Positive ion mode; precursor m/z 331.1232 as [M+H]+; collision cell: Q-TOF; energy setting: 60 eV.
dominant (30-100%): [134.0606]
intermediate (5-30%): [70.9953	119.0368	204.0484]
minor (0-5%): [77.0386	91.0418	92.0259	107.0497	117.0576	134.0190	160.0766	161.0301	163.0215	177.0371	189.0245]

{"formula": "C16H18N4O2S", "groups": "methoxy, tertiary amine, benzene ring, thiazole", "smiles": "COc1cccc(-c2nc(CN(C)Cc3noc(C)n3)cs2)c1"}
